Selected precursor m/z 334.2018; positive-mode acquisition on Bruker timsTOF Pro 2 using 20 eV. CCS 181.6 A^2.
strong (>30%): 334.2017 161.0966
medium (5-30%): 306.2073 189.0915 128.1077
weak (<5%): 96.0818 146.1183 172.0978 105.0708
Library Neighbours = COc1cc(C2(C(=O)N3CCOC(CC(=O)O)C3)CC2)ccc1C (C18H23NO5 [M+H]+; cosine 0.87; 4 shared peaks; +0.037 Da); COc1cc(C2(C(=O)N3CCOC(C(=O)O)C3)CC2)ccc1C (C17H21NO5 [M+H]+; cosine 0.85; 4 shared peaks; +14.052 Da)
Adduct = [M+H]+
Formula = C19H27NO4
Fragments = 306.2073 C18H28NO3+, 189.0915 C12H13O2+, 161.0966 C11H13O+, 128.1077 C7H14NO+, 96.0818 C6H10N+
Rdbe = 7
Smiles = COCC1(CO)CCN(C(=O)C2(c3ccc(C)c(OC)c3)CC2)C1
Name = {1-[1-(3-methoxy-4-methylphenyl)cyclopropanecarbonyl]-3-(methoxymethyl)pyrrolidin-3-yl}methanol
